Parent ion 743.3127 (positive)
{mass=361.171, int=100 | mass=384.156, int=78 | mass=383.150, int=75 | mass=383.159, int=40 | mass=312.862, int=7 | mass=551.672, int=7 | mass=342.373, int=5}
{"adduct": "[2M+Na]+", "formula": "C18H24N4O2S", "precursor_ion": "C36H48N8NaO4S2+", "instrument": "Bruker timsTOF Pro 2", "collision_energy": "60 eV", "ccs": "266.7"}
